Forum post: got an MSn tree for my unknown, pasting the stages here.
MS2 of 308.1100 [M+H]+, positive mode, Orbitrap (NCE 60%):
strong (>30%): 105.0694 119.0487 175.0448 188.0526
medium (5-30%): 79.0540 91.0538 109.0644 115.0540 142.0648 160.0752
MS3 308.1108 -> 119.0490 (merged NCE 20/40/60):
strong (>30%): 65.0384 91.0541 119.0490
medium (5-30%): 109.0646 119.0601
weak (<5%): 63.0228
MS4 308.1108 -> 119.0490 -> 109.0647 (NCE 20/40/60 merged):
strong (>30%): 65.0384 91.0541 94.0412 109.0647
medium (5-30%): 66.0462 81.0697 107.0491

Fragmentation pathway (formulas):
C19H18NOS+ -(C11H11NS)-> C8H7O+
1. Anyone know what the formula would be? C19H17NOS
2. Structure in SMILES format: Cc1ccc(C(=O)CSc2cc(C)c3ccccc3n2)cc1
